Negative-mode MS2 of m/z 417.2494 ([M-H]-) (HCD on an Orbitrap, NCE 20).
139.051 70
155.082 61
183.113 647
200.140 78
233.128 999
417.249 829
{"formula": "C22H34N4O4", "smiles": "CC=CC=CC=CC(=O)N(C)C(C(=O)NC(C)C(=O)N1CCCC1C(N)=O)C(C)C"}
